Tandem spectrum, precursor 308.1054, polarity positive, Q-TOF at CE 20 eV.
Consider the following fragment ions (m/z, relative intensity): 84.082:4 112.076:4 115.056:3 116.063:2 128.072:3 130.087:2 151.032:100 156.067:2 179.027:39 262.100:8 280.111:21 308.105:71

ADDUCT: [M+H]+
NEUTRAL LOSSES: CO (carbon monoxide) to 280.111; CH2O2 (formic acid (or H2O + CO)) to 262.100
FORMULA: C16H18ClNO3
GROUPS: carboxylic acid, amide, benzene ring, pyrrolidine, aryl chloride
SMILES: CC1(C(=O)O)CCN(C(=O)C2(c3ccc(Cl)cc3)CC2)C1
